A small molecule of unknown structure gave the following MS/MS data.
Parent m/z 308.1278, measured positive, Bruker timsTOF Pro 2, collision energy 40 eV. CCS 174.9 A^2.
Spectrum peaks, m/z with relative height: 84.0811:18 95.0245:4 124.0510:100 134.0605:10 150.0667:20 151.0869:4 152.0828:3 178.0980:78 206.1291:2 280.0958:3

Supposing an [M+H]+ ion, M works out to 308.1278 - 1.0073 = 307.1205 Da.
Entry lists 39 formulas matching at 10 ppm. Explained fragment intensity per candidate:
C9H15F2N7O3 +0.3 ppm, 100%
C14H18ClN5O +1.7 ppm, 100%
C13H18N5O2P +2.3 ppm, 100%
C12H17N7OS -3.3 ppm, 100%
C15H13N7O +7.7 ppm, 100%
Fragments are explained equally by C14H18ClN5O and C15H13N7O; identified formula C14H18ClN5O (+1.7 ppm, RDBE 8).
MS2 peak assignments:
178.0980 C9H12N3O+, loss of C5H7ClN2
151.0869 C8H11N2O+, loss of C6H8ClN3
150.0667 C7H8N3O+, loss of C7H11ClN2
124.0510 C5H6N3O+, loss of C9H13ClN2
95.0245 C4H3N2O+, loss of C10H16ClN3
84.0811 C5H10N+, loss of C9H9ClN4O; tetrahydropyridinium (piperidine type)
Fragmentation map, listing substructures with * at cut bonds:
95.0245 *Oc1cc(*)ncn1
84.0811 *C1CCN(*)CC1
All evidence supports C14H18ClN5O with the connectivity CCOc1cc(N2CCC(n3cc(Cl)cn3)CC2)ncn1.
